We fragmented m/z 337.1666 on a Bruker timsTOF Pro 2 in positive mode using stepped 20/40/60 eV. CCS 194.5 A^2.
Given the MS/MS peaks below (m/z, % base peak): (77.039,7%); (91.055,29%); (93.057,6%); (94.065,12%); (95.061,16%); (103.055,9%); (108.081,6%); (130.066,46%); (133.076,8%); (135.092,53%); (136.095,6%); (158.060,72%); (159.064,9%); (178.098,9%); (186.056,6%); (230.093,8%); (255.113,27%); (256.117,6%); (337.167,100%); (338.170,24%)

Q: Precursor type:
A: [M+H]+
Q: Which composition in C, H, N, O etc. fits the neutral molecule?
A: C19H20N4O2
Q: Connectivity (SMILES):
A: Cc1ccc(-c2cc(C(=O)N3CCCC3c3cnn(C)c3)on2)cc1
